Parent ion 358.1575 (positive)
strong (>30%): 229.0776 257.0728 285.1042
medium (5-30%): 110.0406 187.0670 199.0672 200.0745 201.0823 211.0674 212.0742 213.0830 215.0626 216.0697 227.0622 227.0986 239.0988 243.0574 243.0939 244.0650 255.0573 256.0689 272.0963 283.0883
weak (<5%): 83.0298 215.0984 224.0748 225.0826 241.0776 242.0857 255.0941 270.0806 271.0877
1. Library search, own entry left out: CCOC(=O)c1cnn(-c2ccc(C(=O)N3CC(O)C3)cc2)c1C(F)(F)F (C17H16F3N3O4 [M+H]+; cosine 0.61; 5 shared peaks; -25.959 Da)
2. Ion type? [M+H]+
3. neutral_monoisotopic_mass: 357.1489
4. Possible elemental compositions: C14H23F4N3OS (+1.2 ppm), C19H20FN3O3 (+3.8 ppm), C16H25Cl2N5 (+4.3 ppm), C18H28ClNO2S (-7.6 ppm); 68 CHNOPSFCl formulas within 10 ppm
5. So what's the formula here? C19H20FN3O3
6. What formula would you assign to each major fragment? 285.1042 C16H14FN2O2+, 272.0963 C15H13FN2O2+, 257.0728 C14H10FN2O2+, 255.0573 C14H8FN2O2+, 229.0776 C13H10FN2O+, 227.0986 C14H12FN2+, 227.0622 C13H8FN2O+, 213.0830 C13H10FN2+
7. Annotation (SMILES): CCn1c(-c2ccc(OCC(=O)NC)c(OC)c2)nc2cc(F)ccc21
8. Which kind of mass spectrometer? Bruker timsTOF Pro 2
9. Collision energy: 60 eV
10. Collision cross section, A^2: 190.8
